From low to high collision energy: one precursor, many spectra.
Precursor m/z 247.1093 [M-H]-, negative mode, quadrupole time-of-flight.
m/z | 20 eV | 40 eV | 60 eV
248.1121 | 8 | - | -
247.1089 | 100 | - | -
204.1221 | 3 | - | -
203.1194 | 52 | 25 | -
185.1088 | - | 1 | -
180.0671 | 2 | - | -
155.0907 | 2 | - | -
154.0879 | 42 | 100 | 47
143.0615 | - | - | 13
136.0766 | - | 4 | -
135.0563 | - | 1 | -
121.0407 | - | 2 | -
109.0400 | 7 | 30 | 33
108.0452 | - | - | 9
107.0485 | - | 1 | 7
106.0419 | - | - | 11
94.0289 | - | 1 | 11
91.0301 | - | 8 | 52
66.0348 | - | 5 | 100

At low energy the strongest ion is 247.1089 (C13H15N2O3-), but at high energy 66.0348 (C4H4N-) outgrows it.
Q: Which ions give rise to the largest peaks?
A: 203.1194 C12H15N2O-, 154.0879 C8H12NO2-, 143.0615 C9H7N2-, 109.0400 C5H5N2O-, 106.0419 C7H6O-, 94.0289 C5H4NO-, 91.0301 C5H3N2-, 66.0348 C4H4N-
Q: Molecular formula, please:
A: C13H16N2O3
Q: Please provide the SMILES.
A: O=C(O)C1CC12CCN(C(=O)c1ccc[nH]1)CC2
Q: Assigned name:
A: 6-(1H-pyrrole-2-carbonyl)-6-azaspiro[2.5]octane-1-carboxylic acid
